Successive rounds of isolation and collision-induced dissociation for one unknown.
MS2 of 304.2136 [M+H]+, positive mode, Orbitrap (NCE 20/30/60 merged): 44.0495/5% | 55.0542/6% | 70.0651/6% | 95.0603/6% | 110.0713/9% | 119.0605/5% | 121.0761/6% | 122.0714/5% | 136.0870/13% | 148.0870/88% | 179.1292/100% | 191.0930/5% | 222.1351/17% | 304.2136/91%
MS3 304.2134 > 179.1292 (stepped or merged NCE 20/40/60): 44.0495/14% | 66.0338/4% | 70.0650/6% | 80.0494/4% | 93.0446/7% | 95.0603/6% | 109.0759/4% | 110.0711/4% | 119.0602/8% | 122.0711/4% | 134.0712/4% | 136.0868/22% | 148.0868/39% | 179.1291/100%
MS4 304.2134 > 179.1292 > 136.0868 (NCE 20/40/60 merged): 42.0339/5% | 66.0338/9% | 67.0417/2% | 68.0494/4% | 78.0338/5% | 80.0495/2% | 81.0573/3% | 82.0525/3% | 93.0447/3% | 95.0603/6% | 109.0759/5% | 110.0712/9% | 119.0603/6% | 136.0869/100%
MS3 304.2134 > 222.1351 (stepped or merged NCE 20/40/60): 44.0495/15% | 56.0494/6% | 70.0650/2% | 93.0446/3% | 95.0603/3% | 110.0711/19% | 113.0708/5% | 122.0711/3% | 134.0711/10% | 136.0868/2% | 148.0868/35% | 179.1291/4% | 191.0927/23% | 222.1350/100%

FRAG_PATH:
C16H26N5O+ -(C7H11NO)-> C9H15N4+ -(C2H5N)-> C7H10N3+
C16H26N5O+ -(C6H10)-> C10H16N5O+
Proposed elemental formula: C16H25N5O. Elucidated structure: c1(C)ccc(N2CC(N(C)C(=O)NC3CCCCC3)C2)nn1.
